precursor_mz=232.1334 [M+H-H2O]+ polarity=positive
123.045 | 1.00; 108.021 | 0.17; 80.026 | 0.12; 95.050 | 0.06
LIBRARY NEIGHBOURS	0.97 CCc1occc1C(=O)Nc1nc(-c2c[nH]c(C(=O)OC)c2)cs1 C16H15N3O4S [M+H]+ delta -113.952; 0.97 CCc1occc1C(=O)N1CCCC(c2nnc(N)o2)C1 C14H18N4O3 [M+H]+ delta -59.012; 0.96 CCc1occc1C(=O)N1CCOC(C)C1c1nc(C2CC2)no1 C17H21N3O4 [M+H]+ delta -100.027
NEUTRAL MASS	249.1365
FORMULA	C14H19NO3
SMILES	C(=O)(c1ccoc1CC)N1CCC(O)(C2CC2)C1
INSTRUMENT	Bruker timsTOF Pro 2
COLLISION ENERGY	40 eV
CCS	156.9
